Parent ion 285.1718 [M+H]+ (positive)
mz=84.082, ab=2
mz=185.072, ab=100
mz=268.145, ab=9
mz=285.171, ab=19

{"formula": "C16H20N4O", "rdbe": "9", "smiles": "C1CCC(N)CN1C(=O)c1ccc(-n2cc(C)cn2)cc1", "name": "1-[4-(4-methyl-1H-pyrazol-1-yl)benzoyl]piperidin-3-amine", "instrument": "Bruker timsTOF Pro 2", "collision_energy": "20 eV", "ccs": "175.8"}
